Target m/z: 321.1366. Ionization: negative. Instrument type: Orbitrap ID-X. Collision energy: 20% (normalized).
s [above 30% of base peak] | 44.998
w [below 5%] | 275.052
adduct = [M+HCOO]-
neutral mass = 276.1386
formula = C14H17FN4O
rdbe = 8
smiles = CCNC(=O)NC(C)c1ccc(-n2cccn2)c(F)c1
